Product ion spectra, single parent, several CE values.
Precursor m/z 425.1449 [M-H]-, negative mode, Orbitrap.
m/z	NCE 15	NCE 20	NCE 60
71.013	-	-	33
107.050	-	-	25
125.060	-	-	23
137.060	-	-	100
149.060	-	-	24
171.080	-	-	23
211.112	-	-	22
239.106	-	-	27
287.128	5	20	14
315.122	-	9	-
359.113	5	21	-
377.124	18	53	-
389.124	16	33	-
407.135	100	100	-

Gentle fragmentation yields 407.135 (C20H23O9-) as the main ion, while stronger fragmentation makes 137.060 (C8H9O2-) the main ion.
{"fragments": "407.135 C20H23O9-, 389.124 C20H21O8-, 377.124 C19H21O8-, 359.113 C19H19O7-, 287.128 C17H19O4-, 149.060 C9H9O2-, 137.060 C8H9O2-, 125.060 C7H9O2-", "formula": "C20H26O10", "class": "Prenol lipids", "np_class": "Terpenoids; Triterpenoids; Quassinoids", "name": "yadanziolide A", "smiles": "CC1=CC(=O)C(O)C2(C)C1CC1OC(=O)C(O)C3(O)C4(CO)OCC13C2C(O)C4O"}
